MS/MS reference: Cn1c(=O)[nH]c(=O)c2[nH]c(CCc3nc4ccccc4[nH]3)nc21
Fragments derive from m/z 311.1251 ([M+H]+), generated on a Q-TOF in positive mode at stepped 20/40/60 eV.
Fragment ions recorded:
+++ > 30 %	311.125 [C15H15N6O2+]	132.069 [C8H8N2+]	145.076 [C9H9N2+]
++ 5–30 %	131.061 [C8H7N2+]	92.050	119.060 [C7H7N2+]	172.085	170.070
Ion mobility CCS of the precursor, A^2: 199.4
